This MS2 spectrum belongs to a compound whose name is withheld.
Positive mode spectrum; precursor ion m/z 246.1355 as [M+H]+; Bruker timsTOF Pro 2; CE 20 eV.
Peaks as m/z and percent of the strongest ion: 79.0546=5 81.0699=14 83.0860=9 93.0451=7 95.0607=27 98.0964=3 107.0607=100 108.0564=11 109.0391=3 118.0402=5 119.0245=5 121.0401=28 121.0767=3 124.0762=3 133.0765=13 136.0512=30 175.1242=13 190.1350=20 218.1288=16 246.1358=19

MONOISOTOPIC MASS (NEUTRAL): 245.1277
Annotated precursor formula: C12H16N5O+
Assign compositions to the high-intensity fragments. 83.0860 C6H11+, 81.0699 C6H9+, 79.0546 C6H7+
Formula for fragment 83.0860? C6H11+
What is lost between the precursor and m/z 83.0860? C6H5N5O
Give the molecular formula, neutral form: C12H15N5O
Degree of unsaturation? 8
Functional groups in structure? amide, pyridine
Identify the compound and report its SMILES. O=C(NC1CCCCC1)c1ccc2nnnn2c1
